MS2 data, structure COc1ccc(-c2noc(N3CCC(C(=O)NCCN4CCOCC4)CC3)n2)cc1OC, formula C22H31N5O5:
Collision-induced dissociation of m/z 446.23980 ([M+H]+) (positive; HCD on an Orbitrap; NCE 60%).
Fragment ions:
+++ (over 30%)	114.09109 [C6H12NO+]
++ (5 to 30%)	70.06490 [C4H8N+]	84.08054 [C5H10N+]	181.09711 [C9H13N2O2+]
+ (up to 5%)	42.03375 [C2H4N+]	94.06489 [C6H8N+]	112.07546 [C6H10NO+]	138.09114 [C8H12NO+]	153.10213 [C8H13N2O+]
